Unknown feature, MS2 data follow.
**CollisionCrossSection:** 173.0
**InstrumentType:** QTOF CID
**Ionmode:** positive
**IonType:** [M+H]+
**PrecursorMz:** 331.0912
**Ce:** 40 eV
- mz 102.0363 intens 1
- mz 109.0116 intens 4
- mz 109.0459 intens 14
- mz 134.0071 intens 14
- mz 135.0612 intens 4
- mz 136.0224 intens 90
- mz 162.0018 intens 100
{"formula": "C17H15FN2O2S", "smiles": "O=C(NC(CO)Cc1ccc(F)cc1)c1snc2ccccc12"}
